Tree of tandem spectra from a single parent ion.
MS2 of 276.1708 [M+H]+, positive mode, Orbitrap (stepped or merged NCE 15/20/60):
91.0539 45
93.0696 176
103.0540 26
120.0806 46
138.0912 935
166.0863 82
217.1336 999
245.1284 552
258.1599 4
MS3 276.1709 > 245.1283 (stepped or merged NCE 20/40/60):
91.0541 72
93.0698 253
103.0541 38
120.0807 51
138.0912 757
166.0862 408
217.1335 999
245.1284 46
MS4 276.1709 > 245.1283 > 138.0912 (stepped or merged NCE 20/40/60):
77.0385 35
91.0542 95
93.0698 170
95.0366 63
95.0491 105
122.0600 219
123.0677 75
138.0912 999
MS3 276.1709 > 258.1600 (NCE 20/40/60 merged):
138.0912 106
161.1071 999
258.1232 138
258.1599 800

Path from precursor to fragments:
C15H22N3O2+ -(CH5N)-> C14H17N2O2+
C15H22N3O2+ -(H2O)-> C15H20N3O+
Question: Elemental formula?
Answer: C15H21N3O2
Question: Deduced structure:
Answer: CNC(=O)C1CCCN1C(=O)c1ccc(C(C)C)cn1
